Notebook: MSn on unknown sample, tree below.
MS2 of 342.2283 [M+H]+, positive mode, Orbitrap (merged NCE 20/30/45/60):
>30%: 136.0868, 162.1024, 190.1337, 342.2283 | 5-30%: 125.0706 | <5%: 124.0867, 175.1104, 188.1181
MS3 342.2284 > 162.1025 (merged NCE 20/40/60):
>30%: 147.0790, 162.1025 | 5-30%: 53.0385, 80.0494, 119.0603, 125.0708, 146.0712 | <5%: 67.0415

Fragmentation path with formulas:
C19H28N5O+ -(C10H16N2O)-> C9H12N3+
- What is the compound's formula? C19H27N5O
- Enter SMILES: CCc1cnc(N2CCC(COc3ccc(C(C)(C)C)nn3)C2)nc1
